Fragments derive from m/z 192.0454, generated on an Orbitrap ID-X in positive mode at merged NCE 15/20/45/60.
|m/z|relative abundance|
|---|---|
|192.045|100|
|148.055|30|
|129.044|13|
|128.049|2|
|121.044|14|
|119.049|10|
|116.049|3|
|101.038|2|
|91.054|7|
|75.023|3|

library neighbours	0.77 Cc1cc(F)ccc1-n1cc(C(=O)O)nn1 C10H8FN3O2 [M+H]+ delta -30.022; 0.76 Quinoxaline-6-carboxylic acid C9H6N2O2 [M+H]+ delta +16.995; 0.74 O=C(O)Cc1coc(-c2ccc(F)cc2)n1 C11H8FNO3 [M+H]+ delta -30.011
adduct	[M+H]+
formula	C10H6FNO2
neutral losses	CO2 (carbon dioxide) to 148.055
smiles	O=C(O)c1c(F)ccc2ccncc12
name	7-fluoroisoquinoline-8-carboxylic acid
